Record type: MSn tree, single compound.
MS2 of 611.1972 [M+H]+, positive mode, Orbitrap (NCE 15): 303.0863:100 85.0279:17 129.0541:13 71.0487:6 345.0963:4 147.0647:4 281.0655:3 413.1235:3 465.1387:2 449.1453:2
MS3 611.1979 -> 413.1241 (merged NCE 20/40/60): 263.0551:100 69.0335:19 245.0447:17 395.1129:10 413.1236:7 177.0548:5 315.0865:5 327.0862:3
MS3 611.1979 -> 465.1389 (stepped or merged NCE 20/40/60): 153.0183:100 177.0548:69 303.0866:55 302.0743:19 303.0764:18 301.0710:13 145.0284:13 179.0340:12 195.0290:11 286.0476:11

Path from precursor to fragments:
C28H35O15+ -(C6H14O7)-> C22H21O8+
C28H35O15+ -(C6H10O4)-> C22H25O11+
FORMULA: C28H34O15
CLASS: Phenylpropanoids and polyketides > Flavonoids > Flavonoid glycosides
NP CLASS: Shikimates and Phenylpropanoids / Flavonoids
SMILES: COc1ccc(C2CC(=O)c3c(O)cc(OC4OC(CO)C(O)C(O)C4OC4OC(C)C(O)C(O)C4O)cc3O2)cc1O
NAME: Neohesperidin
MAIN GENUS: Citrus
